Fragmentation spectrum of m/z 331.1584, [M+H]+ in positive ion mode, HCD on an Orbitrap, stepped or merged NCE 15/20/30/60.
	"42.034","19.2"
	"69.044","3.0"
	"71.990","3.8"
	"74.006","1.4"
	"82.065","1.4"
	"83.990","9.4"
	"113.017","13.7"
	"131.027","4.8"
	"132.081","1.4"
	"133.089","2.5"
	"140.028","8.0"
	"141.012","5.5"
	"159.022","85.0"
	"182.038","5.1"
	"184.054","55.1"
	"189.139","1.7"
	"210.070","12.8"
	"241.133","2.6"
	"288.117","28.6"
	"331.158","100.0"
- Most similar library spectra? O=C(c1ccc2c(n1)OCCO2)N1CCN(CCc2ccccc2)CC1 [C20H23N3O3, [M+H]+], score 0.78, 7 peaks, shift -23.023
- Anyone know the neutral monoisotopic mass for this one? 330.1514
- Possible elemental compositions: C17H22N4OS (-0.9 ppm), C11H21F3N4O4 (-1.1 ppm), C14H20F2N4O3 (+2.4 ppm), C11H25Cl2FN6 (+2.9 ppm), C19H23ClN2O (+3.7 ppm); 23 CHNOPSFCl formulas within 5 ppm
- Molecular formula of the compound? C17H22N4OS
- Substructures: amide; aniline nitrogen; benzene ring; piperazine; thiazole
- Give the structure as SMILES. CNc1nc(C(=O)N2CCN(c3cccc(C)c3C)CC2)cs1
